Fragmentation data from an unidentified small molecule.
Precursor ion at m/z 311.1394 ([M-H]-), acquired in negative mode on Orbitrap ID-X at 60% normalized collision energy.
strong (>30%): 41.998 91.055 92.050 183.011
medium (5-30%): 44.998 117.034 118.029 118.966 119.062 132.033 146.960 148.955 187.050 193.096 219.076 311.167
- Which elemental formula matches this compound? C18H20N2O3
- double_bond_equivalents: 10
- Anyone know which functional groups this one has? amide, methoxy, benzene ring
- Structural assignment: c1ccc(C(=O)NCCOC)cc1NC(=O)Cc1ccccc1
